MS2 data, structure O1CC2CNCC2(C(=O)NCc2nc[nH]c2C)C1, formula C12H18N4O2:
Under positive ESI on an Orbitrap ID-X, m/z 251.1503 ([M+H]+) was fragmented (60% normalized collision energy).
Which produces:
mass/charge	rel_int	annotation
44.0496	0.06	C2H6N+
54.0340	0.08	C3H4N+
82.0654	0.04	C5H8N+
83.0494	0.08	C5H7O+
95.0607	1.00	C5H7N2+
111.0445	0.09	C6H7O2+
112.0761	0.04	C6H10NO+
140.0713	0.06	C7H10NO2+
